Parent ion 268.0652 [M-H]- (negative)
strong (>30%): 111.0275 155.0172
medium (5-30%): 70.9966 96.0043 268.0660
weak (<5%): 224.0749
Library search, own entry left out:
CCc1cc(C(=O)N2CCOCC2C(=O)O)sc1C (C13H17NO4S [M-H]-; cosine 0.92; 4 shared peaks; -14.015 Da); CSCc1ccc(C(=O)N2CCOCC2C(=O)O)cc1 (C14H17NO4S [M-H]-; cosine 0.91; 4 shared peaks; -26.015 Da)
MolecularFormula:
C12H15NO4S
Annotated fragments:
111.0275 C6H7S-, 96.0043 C5H4S-
double_bond_equivalents:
6
Predicted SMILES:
Cc1scc(C(=O)N2CCOCC2C(=O)O)c1C
Identify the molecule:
4-(4,5-dimethylthiophene-3-carbonyl)morpholine-3-carboxylic acid
Instrument:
Bruker timsTOF Pro 2
Collision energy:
20/40/60 eV combined
CCS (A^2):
162.7
